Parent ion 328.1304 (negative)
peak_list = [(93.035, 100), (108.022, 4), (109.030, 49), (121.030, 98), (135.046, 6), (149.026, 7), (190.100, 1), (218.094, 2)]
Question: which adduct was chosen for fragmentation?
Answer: [M-H]-
Question: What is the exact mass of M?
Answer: 329.1376
Question: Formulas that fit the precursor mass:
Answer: C17H19N3O4 (+0.4 ppm), C15H21F2N3OS (+1.0 ppm), C14H23ClF3NO2 (+2.2 ppm), C10H24N3O7P (+7.6 ppm); 49 CHNOPSFCl formulas within 10 ppm
Question: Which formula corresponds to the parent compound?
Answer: C17H19N3O4
Question: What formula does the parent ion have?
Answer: C17H18N3O4-
Question: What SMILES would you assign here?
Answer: O=C(Nc1ccnn1CC1CCOC1)C1COc2ccccc2O1
Question: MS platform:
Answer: Bruker timsTOF Pro 2
Question: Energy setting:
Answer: 40 eV
Question: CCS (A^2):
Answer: 178.8
